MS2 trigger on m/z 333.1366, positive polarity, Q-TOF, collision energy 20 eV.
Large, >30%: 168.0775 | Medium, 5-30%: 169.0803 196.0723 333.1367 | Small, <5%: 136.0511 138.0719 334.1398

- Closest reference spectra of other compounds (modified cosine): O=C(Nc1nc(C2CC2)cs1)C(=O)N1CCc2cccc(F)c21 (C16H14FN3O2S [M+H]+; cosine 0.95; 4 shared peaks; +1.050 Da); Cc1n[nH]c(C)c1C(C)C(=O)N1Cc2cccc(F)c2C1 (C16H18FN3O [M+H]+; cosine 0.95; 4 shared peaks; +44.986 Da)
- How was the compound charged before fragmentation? [M+H]+
- Which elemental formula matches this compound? C16H17FN4O3
- Which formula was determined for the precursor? C16H18FN4O3+
- Key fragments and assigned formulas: 196.0723 C8H10N3O3+; 136.0511 C6H6N3O+
- What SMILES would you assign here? COCCn1ccc(NC(=O)C(=O)N2CCc3cccc(F)c32)n1
